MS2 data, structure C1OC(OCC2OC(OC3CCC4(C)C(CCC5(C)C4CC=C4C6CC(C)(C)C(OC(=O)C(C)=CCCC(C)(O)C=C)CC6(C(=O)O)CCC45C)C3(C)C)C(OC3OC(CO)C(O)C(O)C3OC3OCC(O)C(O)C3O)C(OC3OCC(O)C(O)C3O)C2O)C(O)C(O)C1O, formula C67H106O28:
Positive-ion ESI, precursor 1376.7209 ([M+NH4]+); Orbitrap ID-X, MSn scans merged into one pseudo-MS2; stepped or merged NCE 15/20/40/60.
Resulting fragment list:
(57.034 10) C3H5O+
(69.033 15) C4H5O+
(73.028 14) C3H5O2+
(85.028 18) C4H5O2+
(97.028 36) C5H5O2+
(115.039 34) C5H7O3+
(119.086 13) C9H11+
(133.049 12) C5H9O4+
(167.107 17) C10H15O2+
(191.180 18)
(201.164 12)
(211.060 24)
(229.071 30) C10H13O6+
(247.169 9) C16H23O2+
(259.081 26) C11H15O7+
(265.092 63) C10H17O8+
(295.103 100) C11H19O9+
(409.348 13)
(427.146 40)
(437.342 54)
